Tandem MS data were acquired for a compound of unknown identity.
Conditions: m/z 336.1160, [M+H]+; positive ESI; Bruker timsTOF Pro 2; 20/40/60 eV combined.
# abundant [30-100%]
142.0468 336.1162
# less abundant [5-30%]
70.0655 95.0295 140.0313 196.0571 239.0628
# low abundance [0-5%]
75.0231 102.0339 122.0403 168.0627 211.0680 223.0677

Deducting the [M+H]+ adduct from the precursor gives 336.1160 - 1.0073 = 335.1087 Da.
Mass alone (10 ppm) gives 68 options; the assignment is C16H15F2N3O3, error +1.7 ppm, RDBE 10.
Interpreting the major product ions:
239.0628 C11H9F2N2O2+, loss of C5H7NO
196.0571 C10H8F2NO+, loss of C6H8N2O2
142.0468 C7H6F2N+, loss of C9H10N2O3
140.0313 C7H4F2N+, loss of C9H12N2O3
102.0339 C7H4N+, loss of C9H12F2N2O3
95.0295 C6H4F+, loss of C10H12FN3O3
70.0655 C4H8N+, loss of C12H8F2N2O3; pyrrolinium (proline/pyrrolidine immonium)
These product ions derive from O=C1C(N2C(=O)C3CCCN3C2=O)CCN1c1c(F)cccc1F, molecular formula C16H15F2N3O3.
